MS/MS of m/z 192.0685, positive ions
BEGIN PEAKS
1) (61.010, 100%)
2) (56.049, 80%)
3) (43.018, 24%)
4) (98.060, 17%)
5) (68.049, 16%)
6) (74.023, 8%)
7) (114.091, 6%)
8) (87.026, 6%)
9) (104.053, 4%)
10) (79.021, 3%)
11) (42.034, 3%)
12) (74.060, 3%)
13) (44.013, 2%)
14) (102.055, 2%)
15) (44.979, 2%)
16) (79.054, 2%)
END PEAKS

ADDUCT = [M+H]+
FORMULA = C7H13NO3S
FRAGMENTS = 98.060 C5H8NO+; 68.049 C4H6N+; 61.010 C2H5S+; 56.049 C3H6N+; 43.018 C2H3O+
SMILES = CSCCC(NC(C)=O)C(=O)O
NAME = N-Acetyl-L-methionine
INSTRUMENT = Orbitrap ID-X
COLLISION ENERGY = 60% (normalized)
